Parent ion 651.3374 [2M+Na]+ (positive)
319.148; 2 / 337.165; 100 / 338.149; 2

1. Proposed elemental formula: C17H22N4O2
2. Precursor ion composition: C34H44N8NaO4+
3. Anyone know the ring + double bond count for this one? 9
4. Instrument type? Bruker timsTOF Pro 2
5. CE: 40 eV
6. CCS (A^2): 240.4
